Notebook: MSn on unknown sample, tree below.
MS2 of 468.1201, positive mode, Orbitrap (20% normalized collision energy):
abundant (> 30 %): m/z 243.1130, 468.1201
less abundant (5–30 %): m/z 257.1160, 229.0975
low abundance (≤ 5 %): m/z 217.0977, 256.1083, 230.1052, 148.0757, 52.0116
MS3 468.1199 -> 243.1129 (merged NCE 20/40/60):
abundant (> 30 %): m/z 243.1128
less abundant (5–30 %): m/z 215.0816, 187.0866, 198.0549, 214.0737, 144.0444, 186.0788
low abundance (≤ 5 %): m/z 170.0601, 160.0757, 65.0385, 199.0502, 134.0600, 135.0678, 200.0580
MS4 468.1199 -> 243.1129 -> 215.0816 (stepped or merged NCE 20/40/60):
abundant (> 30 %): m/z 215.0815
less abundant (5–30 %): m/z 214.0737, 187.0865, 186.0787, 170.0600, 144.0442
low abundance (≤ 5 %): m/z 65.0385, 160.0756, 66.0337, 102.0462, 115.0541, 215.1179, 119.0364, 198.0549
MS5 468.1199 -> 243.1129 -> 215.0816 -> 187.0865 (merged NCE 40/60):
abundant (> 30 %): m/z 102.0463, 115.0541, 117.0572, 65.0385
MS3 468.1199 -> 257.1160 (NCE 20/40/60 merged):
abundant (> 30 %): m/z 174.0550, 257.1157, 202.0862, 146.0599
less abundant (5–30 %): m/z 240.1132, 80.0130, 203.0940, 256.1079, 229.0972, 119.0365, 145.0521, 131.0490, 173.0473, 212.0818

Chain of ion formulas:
C21H21F3N3O4S+ -(C7H6F3NO2S)-> C14H15N2O2+ -(C2H4)-> C12H11N2O2+ -(CO)-> C11H11N2O+
{"adduct": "[M+H]+", "formula": "C21H20F3N3O4S", "smiles": "CCOc1ccc(-c2ccc(=O)n(CCNS(=O)(=O)c3ccccc3C(F)(F)F)n2)cc1"}
